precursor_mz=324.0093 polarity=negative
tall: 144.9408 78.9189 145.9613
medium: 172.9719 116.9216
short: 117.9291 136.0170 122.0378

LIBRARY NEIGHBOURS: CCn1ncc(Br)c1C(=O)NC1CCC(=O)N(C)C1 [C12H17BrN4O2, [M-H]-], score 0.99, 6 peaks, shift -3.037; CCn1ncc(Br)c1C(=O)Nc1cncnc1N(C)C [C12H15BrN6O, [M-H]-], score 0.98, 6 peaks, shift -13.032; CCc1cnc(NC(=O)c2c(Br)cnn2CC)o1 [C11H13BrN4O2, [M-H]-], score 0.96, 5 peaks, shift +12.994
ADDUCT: [M-H]-
FORMULA: C11H12BrN5O2
FRAGMENTS: 172.9719 C5H6BrN2-; 144.9408 C3H2BrN2-; 78.9189 Br-
DIAGNOSTIC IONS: 78.9189 = bromide
SMILES: CCn1ncc(Br)c1C(=O)Nc1ncncc1OC
INSTRUMENT: Bruker timsTOF Pro 2
COLLISION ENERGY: 40 eV
CCS: 160.3
